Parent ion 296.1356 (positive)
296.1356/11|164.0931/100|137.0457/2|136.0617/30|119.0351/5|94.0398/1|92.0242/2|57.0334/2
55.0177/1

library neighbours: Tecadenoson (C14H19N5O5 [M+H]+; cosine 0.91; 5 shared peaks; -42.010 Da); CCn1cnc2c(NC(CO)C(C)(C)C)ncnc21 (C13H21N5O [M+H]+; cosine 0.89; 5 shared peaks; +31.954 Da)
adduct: [M+H]+
formula: C12H17N5O4
fragments: 164.0931 C7H10N5+, 136.0617 C5H6N5+, 119.0351 C5H3N4+
name: n6-ethyladenosine
smiles: CCNc1ncnc2c1ncn2C1OC(CO)C(O)C1O
instrument: Orbitrap ID-X, MSn scans merged into one pseudo-MS2
collision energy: NCE 20/30/40/60 merged
